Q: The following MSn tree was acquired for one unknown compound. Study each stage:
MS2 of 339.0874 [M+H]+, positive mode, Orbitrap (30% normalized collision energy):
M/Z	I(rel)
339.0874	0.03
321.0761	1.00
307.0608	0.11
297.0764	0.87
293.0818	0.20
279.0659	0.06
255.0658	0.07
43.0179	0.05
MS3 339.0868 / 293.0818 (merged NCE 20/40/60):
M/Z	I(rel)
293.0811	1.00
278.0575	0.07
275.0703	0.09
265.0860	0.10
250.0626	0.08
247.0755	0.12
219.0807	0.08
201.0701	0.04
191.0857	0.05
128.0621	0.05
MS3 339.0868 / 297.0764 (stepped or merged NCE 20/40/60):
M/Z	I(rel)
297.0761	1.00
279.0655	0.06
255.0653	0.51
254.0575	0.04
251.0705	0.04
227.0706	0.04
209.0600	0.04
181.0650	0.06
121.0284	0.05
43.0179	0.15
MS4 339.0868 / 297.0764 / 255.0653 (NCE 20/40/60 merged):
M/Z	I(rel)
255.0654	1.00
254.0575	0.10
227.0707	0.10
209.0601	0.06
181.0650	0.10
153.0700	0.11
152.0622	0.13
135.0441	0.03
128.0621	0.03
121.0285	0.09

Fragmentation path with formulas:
C19H15O6+, minus CH2O2 gives C18H13O4+
C19H15O6+, minus C2H2O gives C17H13O5+, minus C2H2O gives C15H11O4+
Formula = C19H14O6
Np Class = Polyketides > Polycyclic aromatic polyketides > Angucyclines
Smiles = CC1(O)CC(=O)c2c(cc(O)c3c2C(=O)c2cccc(O)c2C3=O)C1
Name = Rabelomycin
Main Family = Streptomycetaceae
